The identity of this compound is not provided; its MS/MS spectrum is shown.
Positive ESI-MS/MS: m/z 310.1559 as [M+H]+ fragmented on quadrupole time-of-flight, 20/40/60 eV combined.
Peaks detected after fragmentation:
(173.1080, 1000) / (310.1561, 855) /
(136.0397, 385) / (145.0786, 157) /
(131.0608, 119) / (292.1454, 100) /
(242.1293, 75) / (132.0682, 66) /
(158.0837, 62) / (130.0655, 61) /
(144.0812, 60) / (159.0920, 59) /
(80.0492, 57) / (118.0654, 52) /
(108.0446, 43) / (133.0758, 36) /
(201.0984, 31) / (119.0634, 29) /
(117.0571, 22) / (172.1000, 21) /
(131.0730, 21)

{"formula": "C18H19N3O2", "smiles": "O=C(c1coc(C2CC2)n1)N1CCN(C2CC2)c2ccccc21"}
